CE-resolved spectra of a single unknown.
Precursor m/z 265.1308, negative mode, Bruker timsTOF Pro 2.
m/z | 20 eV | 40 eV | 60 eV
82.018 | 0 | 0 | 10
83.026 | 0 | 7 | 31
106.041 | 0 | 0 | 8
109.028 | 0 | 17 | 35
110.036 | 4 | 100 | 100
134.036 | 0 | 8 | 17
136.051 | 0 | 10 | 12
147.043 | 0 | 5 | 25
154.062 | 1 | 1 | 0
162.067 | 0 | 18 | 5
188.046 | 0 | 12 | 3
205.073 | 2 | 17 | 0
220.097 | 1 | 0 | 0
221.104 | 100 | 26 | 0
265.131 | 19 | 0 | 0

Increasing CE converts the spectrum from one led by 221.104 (C10H13N4O2-) to one led by 110.036 (C4H4N3O-).
ADDUCT: [M-H]-
FRAGMENTS: 221.104 C10H13N4O2-, 205.073 C9H9N4O2-, 188.046 C9H6N3O2-, 162.067 C8H8N3O-, 136.051 C6H6N3O-, 134.036 C6H4N3O-, 110.036 C4H4N3O-
FORMULA: C12H18N4O3
SMILES: CC1NC(=O)CCC1Nc1cncc(OCCO)n1
